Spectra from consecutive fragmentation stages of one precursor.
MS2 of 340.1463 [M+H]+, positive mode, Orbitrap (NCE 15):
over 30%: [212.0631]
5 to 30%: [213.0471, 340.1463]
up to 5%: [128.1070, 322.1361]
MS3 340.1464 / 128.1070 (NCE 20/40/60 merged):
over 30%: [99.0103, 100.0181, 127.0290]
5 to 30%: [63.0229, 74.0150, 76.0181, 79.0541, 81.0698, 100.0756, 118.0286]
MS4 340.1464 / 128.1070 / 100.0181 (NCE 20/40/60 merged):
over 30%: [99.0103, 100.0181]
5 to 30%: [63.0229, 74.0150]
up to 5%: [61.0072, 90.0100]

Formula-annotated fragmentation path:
C16H20F2N3O3+, minus C9H6F2N2O2 gives C7H14NO+, minus H12O gives C7H2N+
formula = C16H19F2N3O3
smiles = O=C(NC1(CCO)CCOCC1)c1cccc2[nH]c(C(F)F)nc12
